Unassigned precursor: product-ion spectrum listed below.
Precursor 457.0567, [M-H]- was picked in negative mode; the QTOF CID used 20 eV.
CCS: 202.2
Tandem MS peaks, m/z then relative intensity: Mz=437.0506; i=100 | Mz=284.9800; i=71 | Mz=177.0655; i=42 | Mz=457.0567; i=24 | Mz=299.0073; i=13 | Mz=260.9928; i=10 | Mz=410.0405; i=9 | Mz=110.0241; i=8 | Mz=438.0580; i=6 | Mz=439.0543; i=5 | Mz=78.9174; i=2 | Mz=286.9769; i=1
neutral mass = 458.0641
formula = C22H20BrFN2O3
rdbe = 13
smiles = O=C(CCCNC(=O)c1ccco1)NC(c1ccccc1)c1ccc(Br)cc1F
